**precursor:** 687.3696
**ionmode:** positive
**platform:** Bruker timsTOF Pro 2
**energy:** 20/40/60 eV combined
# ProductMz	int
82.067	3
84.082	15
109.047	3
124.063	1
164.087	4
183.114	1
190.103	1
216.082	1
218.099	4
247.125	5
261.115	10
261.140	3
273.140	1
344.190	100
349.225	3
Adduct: [2M+H]+
Formula: C18H22FN5O
Precursor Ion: C36H45F2N10O2+
Smiles: O=C(c1cn(C2CCNCC2)nn1)N(Cc1ccccc1F)C1CC1
Name: N-cyclopropyl-N-[(2-fluorophenyl)methyl]-1-(piperidin-4-yl)-1H-1,2,3-triazole-4-carboxamide
